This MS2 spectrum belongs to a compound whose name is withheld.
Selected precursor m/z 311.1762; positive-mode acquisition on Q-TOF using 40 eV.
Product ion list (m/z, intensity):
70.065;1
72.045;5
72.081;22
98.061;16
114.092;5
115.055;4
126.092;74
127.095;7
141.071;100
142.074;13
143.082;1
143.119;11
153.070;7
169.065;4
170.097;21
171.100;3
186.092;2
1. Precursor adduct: [M+H]+
2. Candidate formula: C19H22N2O2
3. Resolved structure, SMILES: O=C(Cc1ccc2ccccc2c1)NCCC(=O)N1CCCC1
